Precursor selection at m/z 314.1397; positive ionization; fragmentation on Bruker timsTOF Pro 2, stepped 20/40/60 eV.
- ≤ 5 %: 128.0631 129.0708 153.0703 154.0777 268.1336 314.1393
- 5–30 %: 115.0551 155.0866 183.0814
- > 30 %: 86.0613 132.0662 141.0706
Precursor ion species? [M+H]+
What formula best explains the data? C18H19NO4
Report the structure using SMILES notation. O=C(O)C1COCCN1C(=O)CCc1ccc2ccccc2c1
